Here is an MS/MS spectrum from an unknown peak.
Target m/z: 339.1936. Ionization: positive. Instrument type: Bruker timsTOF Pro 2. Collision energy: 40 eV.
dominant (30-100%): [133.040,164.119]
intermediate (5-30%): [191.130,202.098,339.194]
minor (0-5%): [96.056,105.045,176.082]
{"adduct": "[M+H]+", "formula": "C18H22N6O", "smiles": "c1(C2CCCC2)nnc2n1CCN(C(=O)c1cc(C#N)cn1C)C2C"}
